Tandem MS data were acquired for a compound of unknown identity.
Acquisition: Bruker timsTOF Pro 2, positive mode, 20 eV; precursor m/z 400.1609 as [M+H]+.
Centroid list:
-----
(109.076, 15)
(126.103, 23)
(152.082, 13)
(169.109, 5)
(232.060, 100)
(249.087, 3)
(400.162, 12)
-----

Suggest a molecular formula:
C20H22FN5OS
Can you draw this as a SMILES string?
c1cn(C)c(C(C)NC(=O)NC2CCCc3nc(-c4ccc(F)cc4)sc32)n1
